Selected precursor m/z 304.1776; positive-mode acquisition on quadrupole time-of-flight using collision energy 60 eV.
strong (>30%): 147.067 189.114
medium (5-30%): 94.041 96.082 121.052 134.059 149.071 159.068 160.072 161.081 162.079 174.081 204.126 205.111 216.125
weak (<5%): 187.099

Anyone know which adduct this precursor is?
[M+H]+
List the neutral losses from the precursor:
C4H8O2 (C4H8O2) to 216.125
Predicted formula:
C15H21N5O2
Candidate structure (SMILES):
CC(C)OCc1nc(-c2cnc(C3CCCC3)nc2N)no1
Record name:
2-cyclopentyl-5-{5-[(propan-2-yloxy)methyl]-1,2,4-oxadiazol-3-yl}pyrimidin-4-amine
